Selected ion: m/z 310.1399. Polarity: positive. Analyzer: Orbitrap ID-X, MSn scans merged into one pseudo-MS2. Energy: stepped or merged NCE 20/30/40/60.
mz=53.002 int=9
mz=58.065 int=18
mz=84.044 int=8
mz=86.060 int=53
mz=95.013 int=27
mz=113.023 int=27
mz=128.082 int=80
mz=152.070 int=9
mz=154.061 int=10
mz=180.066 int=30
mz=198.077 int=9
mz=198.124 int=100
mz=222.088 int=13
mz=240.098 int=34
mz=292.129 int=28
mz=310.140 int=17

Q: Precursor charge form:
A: [M+H]+
Q: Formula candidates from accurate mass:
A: C14H19N3O5 (+0.5 ppm), C14H25ClFNOS (-1.0 ppm), C15H23N3S2 (-2.3 ppm); 16 CHNOPSFCl formulas within 5 ppm
Q: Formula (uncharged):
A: C14H19N3O5
Q: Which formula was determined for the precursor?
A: C14H20N3O5+
Q: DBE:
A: 7
Q: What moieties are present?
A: carboxylic acid; amide; morpholine
Q: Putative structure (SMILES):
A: CC(C)c1nc(C2CN(C(=O)C3(C(=O)O)CC3)CCO2)no1
